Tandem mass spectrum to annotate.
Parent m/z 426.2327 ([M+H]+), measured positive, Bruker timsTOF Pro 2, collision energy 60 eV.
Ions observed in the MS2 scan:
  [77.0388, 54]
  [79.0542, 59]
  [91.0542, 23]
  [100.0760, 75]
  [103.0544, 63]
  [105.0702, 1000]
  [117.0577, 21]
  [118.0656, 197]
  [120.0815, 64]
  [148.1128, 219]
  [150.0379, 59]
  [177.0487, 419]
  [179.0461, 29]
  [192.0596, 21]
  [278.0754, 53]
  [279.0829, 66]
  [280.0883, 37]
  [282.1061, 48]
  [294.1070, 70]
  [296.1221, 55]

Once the [M+H]+ adduct is accounted for, M = 426.2327 - 1.0073 = 425.2254 Da.
Candidates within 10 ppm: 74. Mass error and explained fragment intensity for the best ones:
C23H31N5OS +1.2 ppm, 98%
C22H33ClFN3O2 +2.1 ppm, 92%
C21H33FN3O3P +2.5 ppm, 94%
Most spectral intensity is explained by C23H31N5OS; it sits at +1.2 ppm with RDBE 11.
Annotated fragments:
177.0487 C9H9N2S+, loss of C14H23N3O
148.1128 C10H14N+, loss of C13H18N4OS
118.0656 C8H8N+, loss of C15H24N4OS
105.0702 C8H9+, loss of C15H23N5OS
100.0760 C5H10NO+, loss of C18H22N4S; methylene-morpholinium
Bond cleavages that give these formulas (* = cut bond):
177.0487 *Cc1nc(*)c2c(C)c(C)sc2n1
148.1128 *Cc1ccccc1CN(C)C
105.0702 *Cc1ccccc1C*
100.0760 *CN1CCOCC1
Output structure Cc1sc2nc(CN3CCOCC3)nc(NCc3ccccc3CN(C)C)c2c1C, formula C23H31N5OS.
